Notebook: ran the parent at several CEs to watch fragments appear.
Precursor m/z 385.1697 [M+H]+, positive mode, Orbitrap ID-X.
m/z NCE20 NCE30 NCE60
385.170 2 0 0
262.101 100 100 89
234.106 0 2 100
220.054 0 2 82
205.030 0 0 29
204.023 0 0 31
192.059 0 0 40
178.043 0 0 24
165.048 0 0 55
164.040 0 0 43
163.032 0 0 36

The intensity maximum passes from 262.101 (C13H16N3OS+) at low energy to 234.106 (C12H16N3S+) at high energy.
Candidate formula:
C20H24N4O2S
Which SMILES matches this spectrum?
COc1ccccc1NC(=O)CSc1nnc2c(n1)C1(C)CCC2C1(C)C
